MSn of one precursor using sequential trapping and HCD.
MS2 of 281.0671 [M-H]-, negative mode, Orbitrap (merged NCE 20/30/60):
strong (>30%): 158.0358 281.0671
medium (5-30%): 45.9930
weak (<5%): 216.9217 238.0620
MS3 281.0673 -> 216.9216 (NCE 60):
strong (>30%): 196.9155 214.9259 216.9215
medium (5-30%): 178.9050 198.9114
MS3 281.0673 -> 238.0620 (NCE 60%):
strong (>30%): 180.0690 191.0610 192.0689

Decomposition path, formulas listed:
C14H9N4O3- -(CHNO)-> C13H8N3O2-
Question: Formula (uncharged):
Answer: C14H10N4O3
Question: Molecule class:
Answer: Benzimidazoles
Question: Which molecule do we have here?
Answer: N-(1H-benzo[d]imidazol-2-yl)-3-nitrobenzamide
Question: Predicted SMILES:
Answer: O=C(Nc1nc2ccccc2[nH]1)c1cccc([N+](=O)[O-])c1
